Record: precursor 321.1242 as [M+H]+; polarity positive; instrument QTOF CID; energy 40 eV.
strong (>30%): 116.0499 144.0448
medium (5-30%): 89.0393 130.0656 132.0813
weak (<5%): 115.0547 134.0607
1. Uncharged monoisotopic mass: 320.1161
2. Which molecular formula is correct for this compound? C19H16N2O3
3. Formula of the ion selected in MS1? C19H17N2O3+
4. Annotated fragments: 144.0448 C9H6NO+; 132.0813 C9H10N+; 130.0656 C9H8N+; 116.0499 C8H6N+; 89.0393 C7H5+
5. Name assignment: 2-[3-(cyanomethyl)benzoyl]-1,2,3,4-tetrahydroisoquinoline-3-carboxylic acid
6. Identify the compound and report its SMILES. N#CCc1cccc(C(=O)N2Cc3ccccc3CC2C(=O)O)c1
